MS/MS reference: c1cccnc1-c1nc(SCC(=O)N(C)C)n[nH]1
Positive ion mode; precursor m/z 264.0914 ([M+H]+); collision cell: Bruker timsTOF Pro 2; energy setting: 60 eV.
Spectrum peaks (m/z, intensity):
78.0343 100
90.0375 5
92.0501 12
105.0456 92
122.0066 4
Collision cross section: 157.5
